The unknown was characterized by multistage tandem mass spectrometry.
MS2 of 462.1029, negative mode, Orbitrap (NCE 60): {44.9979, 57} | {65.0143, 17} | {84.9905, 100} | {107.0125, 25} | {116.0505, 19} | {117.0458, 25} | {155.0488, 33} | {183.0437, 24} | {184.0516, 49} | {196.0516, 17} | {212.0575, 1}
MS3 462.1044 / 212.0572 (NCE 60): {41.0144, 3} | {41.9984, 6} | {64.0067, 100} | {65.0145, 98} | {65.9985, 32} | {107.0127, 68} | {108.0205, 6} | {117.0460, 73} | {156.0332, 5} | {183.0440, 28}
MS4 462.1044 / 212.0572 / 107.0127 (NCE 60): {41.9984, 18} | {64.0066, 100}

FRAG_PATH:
C20H15F3N5O5-, minus C10H9F3O4 gives C10H6N5O-
Q: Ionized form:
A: [M+HCOO]-
Q: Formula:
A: C19H14F3N5O3
Q: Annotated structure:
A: O=c1c2nnn(-c3ccccc3)c2ncn1CC(O)c1ccc(OC(F)(F)F)cc1
